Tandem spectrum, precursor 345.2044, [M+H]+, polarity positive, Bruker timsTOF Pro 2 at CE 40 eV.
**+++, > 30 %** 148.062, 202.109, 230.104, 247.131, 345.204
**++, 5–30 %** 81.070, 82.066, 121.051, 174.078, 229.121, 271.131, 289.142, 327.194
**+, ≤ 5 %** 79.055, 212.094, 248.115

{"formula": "C17H24N6O2", "smiles": "c1(N2CCC(C(=O)NC3COC(C)(C)C3)CC2)ccc2nncn2n1"}
